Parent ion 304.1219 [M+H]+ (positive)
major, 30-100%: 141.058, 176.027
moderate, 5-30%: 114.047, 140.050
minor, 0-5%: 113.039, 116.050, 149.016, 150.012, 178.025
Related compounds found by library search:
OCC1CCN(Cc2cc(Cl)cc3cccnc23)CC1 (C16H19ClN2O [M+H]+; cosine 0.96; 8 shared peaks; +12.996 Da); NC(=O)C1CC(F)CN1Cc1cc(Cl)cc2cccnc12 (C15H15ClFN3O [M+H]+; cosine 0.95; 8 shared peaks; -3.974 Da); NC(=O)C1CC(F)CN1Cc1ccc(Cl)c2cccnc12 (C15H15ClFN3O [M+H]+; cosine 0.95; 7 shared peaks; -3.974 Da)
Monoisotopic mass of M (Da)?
303.1138
Formula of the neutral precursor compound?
C16H18ClN3O
Degree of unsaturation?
9
Which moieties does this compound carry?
amide; tertiary amine; benzene ring; pyridine; pyrrolidine; aryl chloride
Q: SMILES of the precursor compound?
NC(=O)CC1CCN(Cc2cc(Cl)cc3cccnc23)C1
Instrument:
Bruker timsTOF Pro 2
CE:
60 eV
Collision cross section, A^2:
166.3
